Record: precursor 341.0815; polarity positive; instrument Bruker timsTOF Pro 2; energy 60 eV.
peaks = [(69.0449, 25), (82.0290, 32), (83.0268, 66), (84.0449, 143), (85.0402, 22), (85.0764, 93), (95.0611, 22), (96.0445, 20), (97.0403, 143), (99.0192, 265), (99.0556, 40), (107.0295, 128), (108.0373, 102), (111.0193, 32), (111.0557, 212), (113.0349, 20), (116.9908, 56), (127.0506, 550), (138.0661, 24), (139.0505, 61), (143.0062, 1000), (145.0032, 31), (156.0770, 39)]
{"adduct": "[M+H]+", "formula": "C14H14ClFN4O3", "smiles": "O=C1NC(=O)C2(CCN(C(=O)NCc3c(F)cccc3Cl)C2)N1"}
